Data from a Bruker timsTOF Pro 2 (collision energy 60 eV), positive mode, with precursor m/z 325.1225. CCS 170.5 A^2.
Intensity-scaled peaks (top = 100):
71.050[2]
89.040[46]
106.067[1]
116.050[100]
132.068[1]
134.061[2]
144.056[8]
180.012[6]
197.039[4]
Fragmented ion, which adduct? [M+H]+. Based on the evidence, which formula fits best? C15H20N2O4S. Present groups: nitrile, sulfonamide, benzene ring. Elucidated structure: Cc1cccc(S(=O)(=O)NC(C)COC2CCOC2)c1C#N. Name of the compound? 2-cyano-3-methyl-N-[1-(oxolan-3-yloxy)propan-2-yl]benzene-1-sulfonamide.
